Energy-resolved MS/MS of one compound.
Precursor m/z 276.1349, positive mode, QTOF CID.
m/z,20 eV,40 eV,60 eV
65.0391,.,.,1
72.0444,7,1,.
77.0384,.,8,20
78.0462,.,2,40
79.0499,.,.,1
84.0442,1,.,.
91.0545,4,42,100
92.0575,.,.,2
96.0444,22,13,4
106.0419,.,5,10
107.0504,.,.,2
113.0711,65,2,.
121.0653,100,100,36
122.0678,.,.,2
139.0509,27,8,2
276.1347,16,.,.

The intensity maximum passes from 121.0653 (C8H9O+) at low energy to 91.0545 (C7H7+) at high energy.
{"adduct": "[M+H]+", "formula": "C14H17N3O3", "smiles": "N(Cc1cccc(OC)c1)C(=O)NCc1cc(C)no1", "name": "1-[(3-methoxyphenyl)methyl]-3-[(3-methyl-1,2-oxazol-5-yl)methyl]urea"}
